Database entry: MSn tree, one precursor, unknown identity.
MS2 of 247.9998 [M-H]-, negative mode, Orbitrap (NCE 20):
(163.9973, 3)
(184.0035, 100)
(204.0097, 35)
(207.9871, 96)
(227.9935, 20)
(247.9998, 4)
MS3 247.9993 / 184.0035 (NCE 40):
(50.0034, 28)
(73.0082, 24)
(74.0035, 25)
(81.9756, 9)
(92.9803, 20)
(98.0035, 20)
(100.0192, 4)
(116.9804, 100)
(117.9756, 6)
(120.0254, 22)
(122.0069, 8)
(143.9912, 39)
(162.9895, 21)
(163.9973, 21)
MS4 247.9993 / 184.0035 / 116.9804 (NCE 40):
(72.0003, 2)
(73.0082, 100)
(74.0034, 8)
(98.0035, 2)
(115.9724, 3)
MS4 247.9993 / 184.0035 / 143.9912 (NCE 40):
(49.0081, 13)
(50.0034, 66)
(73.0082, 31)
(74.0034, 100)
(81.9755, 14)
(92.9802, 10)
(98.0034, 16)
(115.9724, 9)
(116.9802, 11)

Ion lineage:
C9H5F3NO2S-, minus CHFO2 gives C8H4F2NS-, minus CH3F2N gives C7HS-
C9H5F3NO2S-, minus CHFO2 gives C8H4F2NS-, minus F2H2 gives C8H2NS-
Determine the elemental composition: C9H6F3NO2S. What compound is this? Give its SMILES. O=C(O)c1cc2sccc2n1CC(F)(F)F.
